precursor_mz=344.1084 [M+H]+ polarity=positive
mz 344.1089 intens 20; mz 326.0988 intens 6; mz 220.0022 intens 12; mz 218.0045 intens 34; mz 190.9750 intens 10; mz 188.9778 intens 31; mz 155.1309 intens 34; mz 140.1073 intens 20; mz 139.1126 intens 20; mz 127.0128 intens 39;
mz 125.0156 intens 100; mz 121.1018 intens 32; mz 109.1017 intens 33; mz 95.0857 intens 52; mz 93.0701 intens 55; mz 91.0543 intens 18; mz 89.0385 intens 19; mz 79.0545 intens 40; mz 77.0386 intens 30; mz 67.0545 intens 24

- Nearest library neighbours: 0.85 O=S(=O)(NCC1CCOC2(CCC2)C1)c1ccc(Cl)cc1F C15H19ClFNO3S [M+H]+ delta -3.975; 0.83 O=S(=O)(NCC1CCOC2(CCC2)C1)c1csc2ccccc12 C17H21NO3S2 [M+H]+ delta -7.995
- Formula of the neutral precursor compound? C16H22ClNO3S
- Anything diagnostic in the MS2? 125.0156 = chlorobenzyl, 77.0386 = phenyl
- Unsaturation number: 6
- What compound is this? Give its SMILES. Cc1ccc(Cl)cc1S(=O)(=O)NCC1CCOC2(CCC2)C1
- Instrument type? Bruker timsTOF Pro 2
- Energy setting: stepped 20/40/60 eV
- Collision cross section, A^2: 170.3
